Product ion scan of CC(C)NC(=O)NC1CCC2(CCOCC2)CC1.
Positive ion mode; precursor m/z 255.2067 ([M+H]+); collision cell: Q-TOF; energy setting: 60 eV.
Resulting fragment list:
mz: [109.1018,107.0865,105.0704,103.0543,95.0859,94.0778,93.0703,91.0545,81.0700,79.0543,77.0384,69.0698,67.0543,65.0387]
int: [3,6,8,2,8,2,17,66,55,67,100,5,34,13]
Ion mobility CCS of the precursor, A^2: 168.8
